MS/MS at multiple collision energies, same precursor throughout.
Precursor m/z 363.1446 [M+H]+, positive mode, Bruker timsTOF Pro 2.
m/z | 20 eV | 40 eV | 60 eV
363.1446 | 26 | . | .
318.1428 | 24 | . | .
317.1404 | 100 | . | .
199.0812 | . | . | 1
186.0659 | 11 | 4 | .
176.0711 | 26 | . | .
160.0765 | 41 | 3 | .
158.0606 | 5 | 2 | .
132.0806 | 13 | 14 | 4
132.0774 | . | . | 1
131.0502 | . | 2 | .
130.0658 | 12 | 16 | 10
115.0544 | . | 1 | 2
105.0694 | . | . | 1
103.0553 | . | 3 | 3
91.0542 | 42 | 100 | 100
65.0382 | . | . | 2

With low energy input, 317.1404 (C19H17N4O+) is the prominent product ion; with high energy input, 91.0542 (C7H7+) is.
Assigned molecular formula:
C20H18N4O3
Structure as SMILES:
c12ccccc1CC(C(=O)O)N(C(=O)c1cn(Cc3ccccc3)nn1)C2
